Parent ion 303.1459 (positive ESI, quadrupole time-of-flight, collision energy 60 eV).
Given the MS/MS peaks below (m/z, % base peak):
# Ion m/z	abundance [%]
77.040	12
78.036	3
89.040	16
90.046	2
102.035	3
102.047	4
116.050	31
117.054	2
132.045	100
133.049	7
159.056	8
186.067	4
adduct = [M+H]+
precursor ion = C15H19N4O3+
fragments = 186.067 C10H8N3O+; 159.056 C9H7N2O+; 116.050 C8H6N+; 89.040 C7H5+; 77.040 C6H5+
diagnostic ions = 77.040 = phenyl
formula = C15H18N4O3
groups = tertiary amine; carbamate; benzene ring
smiles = o1nc(-c2ccc(CN(C)C)cc2)nc1C1CCOC(=O)N1
name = 4-(3-{4-[(dimethylamino)methyl]phenyl}-1,2,4-oxadiazol-5-yl)-1,3-oxazinan-2-one
